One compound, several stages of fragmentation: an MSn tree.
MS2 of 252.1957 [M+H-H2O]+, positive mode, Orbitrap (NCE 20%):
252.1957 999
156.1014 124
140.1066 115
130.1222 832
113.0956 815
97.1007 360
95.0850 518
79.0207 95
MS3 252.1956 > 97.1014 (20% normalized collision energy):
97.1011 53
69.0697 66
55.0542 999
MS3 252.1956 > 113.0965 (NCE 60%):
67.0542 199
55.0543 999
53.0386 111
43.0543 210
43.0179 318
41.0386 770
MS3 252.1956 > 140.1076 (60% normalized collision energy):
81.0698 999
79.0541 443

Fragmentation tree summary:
C15H26NO2+ -(C8H13NO2)-> C7H13+
C15H26NO2+ -(C8H13NO)-> C7H13O+
C15H26NO2+ -(C7H12O)-> C8H14NO+
Which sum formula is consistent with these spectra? C15H27NO3. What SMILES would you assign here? CC(NC(=O)CC1(O)CCCCC1)C1CCOCC1.
